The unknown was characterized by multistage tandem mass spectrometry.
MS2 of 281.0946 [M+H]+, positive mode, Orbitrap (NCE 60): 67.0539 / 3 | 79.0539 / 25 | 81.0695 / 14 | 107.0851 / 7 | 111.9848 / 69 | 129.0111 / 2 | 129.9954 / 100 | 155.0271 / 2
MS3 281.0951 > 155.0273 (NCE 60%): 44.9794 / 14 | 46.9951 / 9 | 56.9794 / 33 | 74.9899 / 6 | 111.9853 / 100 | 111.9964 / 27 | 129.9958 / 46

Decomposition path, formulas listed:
C13H17N2O3S+ -(C7H10O2)-> C6H7N2OS+
FORMULA: C13H16N2O3S
SMILES: O=C(O)C1CC2CCCCC2N1C(=O)c1cscn1
